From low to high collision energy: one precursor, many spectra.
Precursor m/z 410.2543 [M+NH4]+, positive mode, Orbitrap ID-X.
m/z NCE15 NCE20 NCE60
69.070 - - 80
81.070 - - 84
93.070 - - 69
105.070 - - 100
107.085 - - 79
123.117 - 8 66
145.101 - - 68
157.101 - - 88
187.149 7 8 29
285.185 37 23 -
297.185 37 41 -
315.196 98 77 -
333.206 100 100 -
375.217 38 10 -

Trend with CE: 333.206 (C20H29O4+) dominant early, 105.070 (C8H9+) dominant late.
FRAGMENTS	375.217 C22H31O5+; 333.206 C20H29O4+; 315.196 C20H27O3+; 297.185 C20H25O2+; 285.185 C19H25O2+; 187.149 C14H19+; 157.101 C12H13+; 145.101 C11H13+
FORMULA	C22H32O6
NP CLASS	Terpenoids / Diterpenoids
SMILES	CC(=O)OCC(=CC(=O)O)CCC1C(C=O)=CC(O)C2C(C)(C)CCCC12C
REPORTED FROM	Acritopappus confertus
